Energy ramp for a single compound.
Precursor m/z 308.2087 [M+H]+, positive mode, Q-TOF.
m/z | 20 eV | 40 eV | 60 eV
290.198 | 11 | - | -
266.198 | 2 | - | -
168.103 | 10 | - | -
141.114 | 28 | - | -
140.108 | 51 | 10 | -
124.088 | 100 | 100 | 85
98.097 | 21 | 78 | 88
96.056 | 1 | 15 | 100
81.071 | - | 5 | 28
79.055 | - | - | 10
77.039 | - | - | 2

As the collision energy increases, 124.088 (C6H10N3+) gives way to 96.056 (C4H6N3+) as the dominant ion.
Question: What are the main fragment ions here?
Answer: 290.198 C15H24N5O+, 168.103 C9H14NO2+, 141.114 C6H13N4+, 140.108 C8H14NO+, 124.088 C6H10N3+, 98.097 C6H12N+, 96.056 C4H6N3+, 81.071 C6H9+
Question: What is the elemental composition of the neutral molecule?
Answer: C15H25N5O2
Question: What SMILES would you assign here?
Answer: C(C)n1nc(C)c(CNC(=O)C(CC2CCC2)NC(C)=O)n1
